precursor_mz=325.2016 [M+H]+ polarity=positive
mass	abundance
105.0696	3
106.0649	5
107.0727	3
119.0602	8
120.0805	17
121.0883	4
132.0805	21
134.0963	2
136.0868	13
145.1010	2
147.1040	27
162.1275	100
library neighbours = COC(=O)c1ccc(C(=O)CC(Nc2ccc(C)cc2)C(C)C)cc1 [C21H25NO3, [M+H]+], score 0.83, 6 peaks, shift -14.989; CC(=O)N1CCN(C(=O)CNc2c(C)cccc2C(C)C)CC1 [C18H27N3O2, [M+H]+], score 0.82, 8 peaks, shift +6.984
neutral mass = 324.1950
candidate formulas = C11H28N6O3S (-0.1 ppm), C19H32S2 (-0.7 ppm), C9H22F2N10O (-0.9 ppm), C19H24N4O (-2.1 ppm), C16H33FOS2 (-4.2 ppm); 12 CHNOPSFCl formulas within 5 ppm
formula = C19H24N4O
fragments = 162.1275 C11H16N+; 147.1040 C10H13N+; 136.0868 C7H10N3+; 132.0805 C9H10N+; 121.0883 C8H11N+; 120.0805 C8H10N+; 119.0602 C7H7N2+; 106.0649 C7H8N+
rdbe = 10
smiles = CCC(Nc1ccc(C)cc1C)C(=O)NN=Cc1cccc(C)n1
name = 2-(2,4-dimethylanilino)-N'-[(6-methyl-2-pyridinyl)methylene]butanohydrazide
instrument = Orbitrap ID-X
collision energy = 60% (normalized)
